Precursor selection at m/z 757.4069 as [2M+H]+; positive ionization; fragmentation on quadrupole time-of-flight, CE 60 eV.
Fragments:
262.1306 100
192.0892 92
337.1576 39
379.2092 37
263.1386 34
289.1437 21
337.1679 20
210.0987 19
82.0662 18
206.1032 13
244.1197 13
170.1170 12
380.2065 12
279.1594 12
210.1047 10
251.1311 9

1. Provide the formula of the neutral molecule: C17H26N6O4
2. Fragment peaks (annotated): 379.2092 C17H27N6O4+; 262.1306 C12H16N5O2+; 192.0892 C8H10N5O+
3. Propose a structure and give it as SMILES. CC(C)OCC(=O)NCC1(C)CN(c2nc3c(cnn3C)c(=O)[nH]2)CCO1
